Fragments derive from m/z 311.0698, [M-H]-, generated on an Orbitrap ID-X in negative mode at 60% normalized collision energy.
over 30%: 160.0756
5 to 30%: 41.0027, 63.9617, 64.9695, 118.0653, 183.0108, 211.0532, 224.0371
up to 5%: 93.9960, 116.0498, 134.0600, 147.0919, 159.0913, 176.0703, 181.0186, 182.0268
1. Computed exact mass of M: 312.0780
2. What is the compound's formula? C13H16N2O5S
3. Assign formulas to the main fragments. 224.0371 C10H10NO3S-; 211.0532 C9H11N2O2S-; 160.0756 C10H10NO-; 118.0653 C8H8N-; 64.9695 HO2S-; 63.9617 O2S-; 41.0027 C2HO-
4. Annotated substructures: carboxylic acid, amide, sulfonamide, benzene ring
5. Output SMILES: CC(=O)N1CCc2ccc(S(=O)(=O)N(C)CC(=O)O)cc21
